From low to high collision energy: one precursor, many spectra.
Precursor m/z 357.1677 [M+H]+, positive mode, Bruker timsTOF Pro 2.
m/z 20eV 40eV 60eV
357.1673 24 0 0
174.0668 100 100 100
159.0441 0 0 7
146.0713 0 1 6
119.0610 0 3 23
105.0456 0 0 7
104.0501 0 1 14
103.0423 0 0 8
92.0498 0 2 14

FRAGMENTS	174.0668 C9H8N3O+, 119.0610 C7H7N2+
FORMULA	C17H20N6O3
SMILES	Cn1cc(OC2CN(C(=O)c3cnn(C)c3-n3cccc3)CC2O)cn1
